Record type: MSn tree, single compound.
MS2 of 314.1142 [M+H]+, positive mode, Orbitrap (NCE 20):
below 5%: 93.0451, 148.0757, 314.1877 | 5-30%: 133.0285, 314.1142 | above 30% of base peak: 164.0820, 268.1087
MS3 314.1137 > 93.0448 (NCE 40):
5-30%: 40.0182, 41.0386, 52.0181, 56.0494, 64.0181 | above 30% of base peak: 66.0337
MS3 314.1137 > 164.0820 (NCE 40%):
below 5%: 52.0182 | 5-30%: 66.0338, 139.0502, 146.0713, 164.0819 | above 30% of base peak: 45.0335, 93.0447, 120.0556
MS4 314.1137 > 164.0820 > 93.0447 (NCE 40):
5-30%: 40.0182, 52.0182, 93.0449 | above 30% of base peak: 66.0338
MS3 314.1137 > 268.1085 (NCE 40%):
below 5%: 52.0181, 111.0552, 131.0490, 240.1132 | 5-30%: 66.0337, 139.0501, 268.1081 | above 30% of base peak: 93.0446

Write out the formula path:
C16H16N3O4+ -(C11H11NO4)-> C5H5N2+
C16H16N3O4+ -(C8H6O3)-> C8H10N3O+ -(C3H5NO)-> C5H5N2+
C16H16N3O4+ -(CH2O2)-> C15H14N3O2+
What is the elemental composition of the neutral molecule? C16H15N3O4
Structure, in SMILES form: Cc1cc(C(=O)N2CCOc3ccccc3C2C(=O)O)ncn1
